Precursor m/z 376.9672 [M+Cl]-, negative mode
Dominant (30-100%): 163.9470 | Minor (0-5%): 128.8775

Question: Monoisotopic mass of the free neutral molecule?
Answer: 341.9974
Question: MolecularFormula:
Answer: C14H9Cl2FN2O3
Question: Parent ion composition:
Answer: C14H9Cl3FN2O3-
Question: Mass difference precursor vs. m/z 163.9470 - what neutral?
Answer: C9H8ClNO3
Question: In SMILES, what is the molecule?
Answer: COC(=O)c1cccc(NC(=O)c2cc(F)c(Cl)nc2Cl)c1
Question: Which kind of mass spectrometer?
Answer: Orbitrap ID-X
Question: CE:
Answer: NCE 60
